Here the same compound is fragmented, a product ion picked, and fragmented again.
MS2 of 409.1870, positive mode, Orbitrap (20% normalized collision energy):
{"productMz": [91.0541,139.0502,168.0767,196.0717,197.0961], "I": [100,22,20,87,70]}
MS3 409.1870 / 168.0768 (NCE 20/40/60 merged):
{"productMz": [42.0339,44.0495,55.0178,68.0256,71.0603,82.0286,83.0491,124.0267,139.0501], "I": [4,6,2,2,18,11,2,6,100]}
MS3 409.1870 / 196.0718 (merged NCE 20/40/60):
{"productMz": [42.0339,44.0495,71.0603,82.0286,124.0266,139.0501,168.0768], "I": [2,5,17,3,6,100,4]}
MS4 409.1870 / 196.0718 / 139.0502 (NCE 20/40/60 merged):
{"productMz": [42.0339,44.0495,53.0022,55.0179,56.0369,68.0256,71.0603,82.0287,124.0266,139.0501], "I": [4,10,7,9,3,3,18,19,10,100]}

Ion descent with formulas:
C22H25N4O4+, minus C15H15NO2 gives C7H10N3O2+
C22H25N4O4+, minus C14H15NO gives C8H10N3O3+, minus C2H3NO gives C6H7N2O2+
{"adduct": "[M+H]+", "formula": "C22H24N4O4", "smiles": "COc1nn(C)cc1C(=O)NCC(=O)NCc1ccc(OCc2ccccc2)cc1"}
